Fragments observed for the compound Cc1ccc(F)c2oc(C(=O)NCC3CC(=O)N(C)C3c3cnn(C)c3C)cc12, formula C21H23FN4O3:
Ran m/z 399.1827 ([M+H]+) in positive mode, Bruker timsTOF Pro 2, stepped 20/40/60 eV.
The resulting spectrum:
110.061 | 857; 118.066 | 71; 135.092 | 149 = C8H11N2+; 147.092 | 236 = C9H11N2+; 149.108 | 120; 175.087 | 254; 194.129 | 154 = C10H16N3O+; 206.130 | 999
